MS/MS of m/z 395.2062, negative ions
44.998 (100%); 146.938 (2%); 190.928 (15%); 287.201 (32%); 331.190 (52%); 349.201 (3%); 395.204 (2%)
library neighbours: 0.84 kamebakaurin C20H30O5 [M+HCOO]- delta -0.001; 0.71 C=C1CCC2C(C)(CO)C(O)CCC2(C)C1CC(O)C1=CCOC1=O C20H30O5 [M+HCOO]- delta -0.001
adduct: [M+HCOO]-
formula: C20H30O5
precursor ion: C21H31O7-
fragments: 331.190 C20H27O4-, 287.201 C19H27O2-, 44.998 CHO2-
smiles: C=C1CCC2C(C)(CO)C(O)CCC2(C)C1CC=C1C(=O)OCC1O
name: Andrographolide
reported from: Andrographis paniculata
instrument: Orbitrap ID-X
collision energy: 20% (normalized)
